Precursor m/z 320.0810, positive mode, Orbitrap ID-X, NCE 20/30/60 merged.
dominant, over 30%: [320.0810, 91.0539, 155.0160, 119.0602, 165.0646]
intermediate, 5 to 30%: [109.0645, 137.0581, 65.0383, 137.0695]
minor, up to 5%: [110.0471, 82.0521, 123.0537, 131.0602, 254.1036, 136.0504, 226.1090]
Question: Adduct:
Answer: [M+H]+
Question: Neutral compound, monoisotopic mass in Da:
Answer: 319.0739
Question: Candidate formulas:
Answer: C13H13N5O3S (-0.6 ppm), C12H15ClFN3O4 (+0.7 ppm), C8H16F3N5OS2 (-3.5 ppm); 34 CHNOPSFCl formulas within 5 ppm
Question: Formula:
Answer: C13H13N5O3S
Question: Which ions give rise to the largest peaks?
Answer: 165.0646 C6H7N5O+, 155.0160 C7H7O2S+, 91.0539 C7H7+
Question: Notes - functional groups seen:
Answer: sulfonamide, benzene ring, pyrimidine
Question: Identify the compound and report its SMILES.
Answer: c1(C)cc(=O)n2[nH]c(NS(=O)(=O)c3ccc(C)cc3)nc2n1
